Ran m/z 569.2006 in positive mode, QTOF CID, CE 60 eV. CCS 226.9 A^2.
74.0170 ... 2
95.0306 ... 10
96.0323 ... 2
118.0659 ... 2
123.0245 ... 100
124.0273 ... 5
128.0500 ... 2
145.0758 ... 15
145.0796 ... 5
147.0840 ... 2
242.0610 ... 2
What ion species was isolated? [2M+H]+. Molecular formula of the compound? C16H13FN2O2. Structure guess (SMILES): O=C1NCCN(C(=O)c2ccc(F)cc2)c2ccccc21.
